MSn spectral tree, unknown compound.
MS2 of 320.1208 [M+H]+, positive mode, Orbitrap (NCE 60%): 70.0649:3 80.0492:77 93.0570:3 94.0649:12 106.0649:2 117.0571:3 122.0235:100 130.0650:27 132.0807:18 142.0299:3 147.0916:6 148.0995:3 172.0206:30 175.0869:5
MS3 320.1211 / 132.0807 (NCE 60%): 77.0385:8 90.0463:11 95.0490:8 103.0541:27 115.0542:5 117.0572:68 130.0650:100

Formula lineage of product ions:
C16H16F2N3O2+, minus C7H6F2N2O2 gives C9H10N+
1. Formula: C16H15F2N3O2
2. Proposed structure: O=C(c1ccc(OC(F)F)nc1)N1CCCC1c1ccncc1
